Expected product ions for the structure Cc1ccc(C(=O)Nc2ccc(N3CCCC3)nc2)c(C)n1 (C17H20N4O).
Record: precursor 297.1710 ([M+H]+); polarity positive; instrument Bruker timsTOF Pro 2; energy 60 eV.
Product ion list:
77.0386:31[C6H5+] 79.0543:33 80.0492:3[C5H6N+] 93.0447:7[C5H5N2+] 94.0286:4 94.0526:3[C5H6N2+] 106.0653:100[C7H8N+] 108.0809:3[C7H10N+] 119.0244:6[C6H3N2O+] 122.0718:10[C6H8N3+] 123.0550:4[C6H7N2O+] 133.0758:3[C8H9N2+] 134.0603:25[C8H8NO+] 134.0716:7[C7H8N3+] 135.0921:7[C8H11N2+] 136.1000:17[C8H12N2+] 148.0511:10[C7H6N3O+] 162.1032:6[C9H12N3+] 164.1181:3[C9H14N3+] 188.0828:4[C10H10N3O+]
Ion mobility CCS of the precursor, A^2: 179.7
